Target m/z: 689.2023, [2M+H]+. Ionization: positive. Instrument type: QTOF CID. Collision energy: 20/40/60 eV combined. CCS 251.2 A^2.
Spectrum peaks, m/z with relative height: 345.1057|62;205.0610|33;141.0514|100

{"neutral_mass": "344.0972", "formula": "C18H14F2N2O3", "smiles": "CC(NC(=O)c1ccc2c(c1)C(=O)N(C)C2=O)c1ccc(F)cc1F", "name": "N-[1-(2,4-difluorophenyl)ethyl]-2-methyl-1,3-dioxo-2,3-dihydro-1H-isoindole-5-carboxamide"}
